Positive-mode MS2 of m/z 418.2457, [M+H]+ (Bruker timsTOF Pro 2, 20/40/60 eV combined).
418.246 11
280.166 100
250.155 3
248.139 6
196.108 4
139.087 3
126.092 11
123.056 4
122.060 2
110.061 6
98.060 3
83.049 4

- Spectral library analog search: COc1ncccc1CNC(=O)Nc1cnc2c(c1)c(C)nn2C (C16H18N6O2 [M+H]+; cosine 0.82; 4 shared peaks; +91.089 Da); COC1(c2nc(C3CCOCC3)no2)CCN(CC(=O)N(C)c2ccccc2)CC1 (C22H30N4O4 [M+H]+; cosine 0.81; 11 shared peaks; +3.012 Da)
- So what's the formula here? C21H31N5O4
- Main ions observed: 280.166 C14H22N3O3+, 248.139 C13H18N3O2+, 126.092 C7H12NO+, 110.061 C6H8NO+, 83.049 C5H7O+
- Output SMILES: COC1(c2nc(C3CCOCC3)no2)CCN(Cc2nc(C3CCCC3)no2)CC1
- Record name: 1-[(3-cyclopentyl-1,2,4-oxadiazol-5-yl)methyl]-4-methoxy-4-[3-(oxan-4-yl)-1,2,4-oxadiazol-5-yl]piperidine
